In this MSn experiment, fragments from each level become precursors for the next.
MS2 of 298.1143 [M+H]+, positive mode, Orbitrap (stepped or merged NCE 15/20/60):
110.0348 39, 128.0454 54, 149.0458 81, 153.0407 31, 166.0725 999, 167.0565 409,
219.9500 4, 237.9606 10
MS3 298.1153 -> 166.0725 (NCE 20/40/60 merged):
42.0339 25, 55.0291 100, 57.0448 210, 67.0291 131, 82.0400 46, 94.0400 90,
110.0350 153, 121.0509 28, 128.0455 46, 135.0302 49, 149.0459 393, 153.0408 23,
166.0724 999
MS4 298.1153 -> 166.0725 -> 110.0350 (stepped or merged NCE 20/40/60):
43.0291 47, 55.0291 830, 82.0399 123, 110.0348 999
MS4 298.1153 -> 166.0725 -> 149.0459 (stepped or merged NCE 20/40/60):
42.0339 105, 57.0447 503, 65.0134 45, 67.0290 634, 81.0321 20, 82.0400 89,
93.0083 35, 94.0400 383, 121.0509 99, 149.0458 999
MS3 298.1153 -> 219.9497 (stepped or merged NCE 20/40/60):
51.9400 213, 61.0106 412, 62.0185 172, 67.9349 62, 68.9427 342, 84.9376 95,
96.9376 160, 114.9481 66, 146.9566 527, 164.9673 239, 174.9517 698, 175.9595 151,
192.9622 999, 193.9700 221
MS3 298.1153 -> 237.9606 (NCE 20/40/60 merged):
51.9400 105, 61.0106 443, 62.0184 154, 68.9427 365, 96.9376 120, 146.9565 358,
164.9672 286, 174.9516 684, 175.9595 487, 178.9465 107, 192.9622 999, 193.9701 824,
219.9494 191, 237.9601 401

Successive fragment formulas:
C11H16N5O5+ -(C5H8O4)-> C6H8N5O+ -(C2H4N2)-> C4H4N3O+
C11H16N5O5+ -(C5H8O4)-> C6H8N5O+ -(H3N)-> C6H5N4O+
Q: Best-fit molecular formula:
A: C11H15N5O5
Q: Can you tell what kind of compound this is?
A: Nucleosides, nucleotides, and analogues > Purine nucleosides
Q: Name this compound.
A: N2-methyl-guanosine
Q: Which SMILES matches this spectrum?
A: CNc1nc(=O)c2ncn(C3OC(CO)C(O)C3O)c2[nH]1
